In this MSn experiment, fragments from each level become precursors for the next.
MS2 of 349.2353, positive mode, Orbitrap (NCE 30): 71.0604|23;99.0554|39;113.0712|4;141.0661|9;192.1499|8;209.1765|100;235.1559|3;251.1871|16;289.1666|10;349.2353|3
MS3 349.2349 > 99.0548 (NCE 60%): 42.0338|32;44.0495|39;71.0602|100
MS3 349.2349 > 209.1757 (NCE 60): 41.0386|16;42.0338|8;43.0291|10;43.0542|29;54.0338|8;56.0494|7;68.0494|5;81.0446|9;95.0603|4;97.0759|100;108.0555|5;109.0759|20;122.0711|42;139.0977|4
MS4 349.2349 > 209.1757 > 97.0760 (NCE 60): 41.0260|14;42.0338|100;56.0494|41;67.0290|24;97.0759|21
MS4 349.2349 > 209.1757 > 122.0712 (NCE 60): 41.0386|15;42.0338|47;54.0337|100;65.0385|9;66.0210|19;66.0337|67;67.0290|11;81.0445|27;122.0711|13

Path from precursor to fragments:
C17H29N6O2+ -(C13H22N4O)-> C4H7N2O+
C17H29N6O2+ -(C6H8N2O2)-> C11H21N4+ -(C6H12N2)-> C5H9N2+
C17H29N6O2+ -(C6H8N2O2)-> C11H21N4+ -(C5H13N)-> C6H8N3+
{"adduct": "[M+H]+", "formula": "C17H28N6O2", "smiles": "CCCCCn1nc(C)c(C=NNC(=O)CC2NCCNC2=O)c1C"}
